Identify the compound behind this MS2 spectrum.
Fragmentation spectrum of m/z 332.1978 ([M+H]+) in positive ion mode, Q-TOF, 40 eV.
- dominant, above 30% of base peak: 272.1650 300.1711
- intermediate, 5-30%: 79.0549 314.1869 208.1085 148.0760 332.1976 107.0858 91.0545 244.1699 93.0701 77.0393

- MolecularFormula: C18H25N3O3
- Compound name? methyl 6-[(1S,2R,4R)-6',6'-dimethylspiro[bicyclo[2.2.1]heptane-2,2'-morpholin]-4'-yl]pyridazine-3-carboxylate
- Predicted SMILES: COC(=O)c1ccc(N2CC(C)(C)OC3(CC4CCC3C4)C2)nn1
